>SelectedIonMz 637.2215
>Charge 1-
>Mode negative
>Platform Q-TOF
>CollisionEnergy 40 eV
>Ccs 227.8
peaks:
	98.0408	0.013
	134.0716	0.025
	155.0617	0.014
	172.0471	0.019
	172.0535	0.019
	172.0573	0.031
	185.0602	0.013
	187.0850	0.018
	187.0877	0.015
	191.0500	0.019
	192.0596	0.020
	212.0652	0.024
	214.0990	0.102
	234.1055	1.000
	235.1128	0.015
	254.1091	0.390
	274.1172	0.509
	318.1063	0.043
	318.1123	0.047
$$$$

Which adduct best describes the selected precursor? [2M-H]-. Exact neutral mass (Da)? 319.1144. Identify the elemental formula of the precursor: C26H31F6N6O6-. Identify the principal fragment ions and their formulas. 274.1172 C12H15F3N3O-, 214.0990 C12H12N3O-. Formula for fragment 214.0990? C12H12N3O-. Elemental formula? C13H16F3N3O3. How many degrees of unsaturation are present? 6. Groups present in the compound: carboxylic acid, amide, pyrrolidine, pyrazole, trifluoromethyl. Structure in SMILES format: CCCn1cc(C(=O)N2CCC(C(=O)O)(C(F)(F)F)C2)cn1.
